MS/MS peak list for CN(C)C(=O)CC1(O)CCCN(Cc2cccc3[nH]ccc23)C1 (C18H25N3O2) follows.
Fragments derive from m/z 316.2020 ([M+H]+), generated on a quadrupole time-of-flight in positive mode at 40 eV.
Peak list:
96.0810 8 C6H10N+
103.0544 2
130.0657 100 C9H8N+
169.1340 5 C9H17N2O+
187.1447 2 C9H19N2O2+
